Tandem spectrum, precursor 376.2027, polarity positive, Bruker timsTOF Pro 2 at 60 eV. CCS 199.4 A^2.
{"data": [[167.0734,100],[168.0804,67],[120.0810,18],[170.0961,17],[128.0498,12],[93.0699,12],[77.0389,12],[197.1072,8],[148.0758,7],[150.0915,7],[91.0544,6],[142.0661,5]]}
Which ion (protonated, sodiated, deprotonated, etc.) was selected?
[M+H]+
What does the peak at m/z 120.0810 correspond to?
C8H10N+
Neutral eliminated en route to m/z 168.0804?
C11H16N2O2
Which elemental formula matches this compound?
C23H25N3O2
IHD?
13
Deduced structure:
COc1c(C)cnc(CN(C)C(=O)c2cc(C3CC3)nc3ccccc23)c1C
